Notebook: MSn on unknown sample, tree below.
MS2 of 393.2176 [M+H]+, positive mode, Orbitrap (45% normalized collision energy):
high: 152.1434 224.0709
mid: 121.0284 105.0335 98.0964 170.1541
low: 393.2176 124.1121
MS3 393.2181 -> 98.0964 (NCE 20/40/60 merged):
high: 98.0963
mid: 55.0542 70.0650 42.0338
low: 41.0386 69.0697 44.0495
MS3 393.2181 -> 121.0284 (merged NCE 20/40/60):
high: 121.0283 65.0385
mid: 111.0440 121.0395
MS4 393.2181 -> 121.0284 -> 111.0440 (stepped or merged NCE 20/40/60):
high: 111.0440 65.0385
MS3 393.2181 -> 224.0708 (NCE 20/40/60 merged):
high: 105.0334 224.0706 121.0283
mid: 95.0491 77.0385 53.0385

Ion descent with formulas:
C24H29N2O3+ -(C18H17NO3)-> C6H12N+
C24H29N2O3+ -(C17H24N2O)-> C7H5O2+
C24H29N2O3+ -(C10H19NO)-> C14H10NO2+
{"formula": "C24H28N2O3", "smiles": "O=C(Nc1ccc(C(=O)OCC2CCCN3CCCCC23)cc1)c1ccccc1"}
